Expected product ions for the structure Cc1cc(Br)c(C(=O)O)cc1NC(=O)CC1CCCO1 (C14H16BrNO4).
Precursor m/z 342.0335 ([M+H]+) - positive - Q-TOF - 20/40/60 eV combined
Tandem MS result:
71.050: 14 "C4H7O+"; 104.050: 3 "C7H6N+"; 105.057: 3 "C7H7N+"; 113.060: 4 "C6H9O2+"; 151.063: 5 "C8H9NO2+"; 156.966: 2 "C6H6Br+"; 183.976: 18 "C7H7BrN+"; 199.971: 7 "C7H7BrNO+"; 211.971: 100 "C8H7BrNO+"; 227.966: 9 "C8H7BrNO2+"; 229.982: 14 "C8H9BrNO2+"; 255.961: 2 "C9H7BrNO3+"; 324.023: 6 "C14H15BrNO3+"; 342.033: 5 "C14H17BrNO4+"
Collision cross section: 172.1
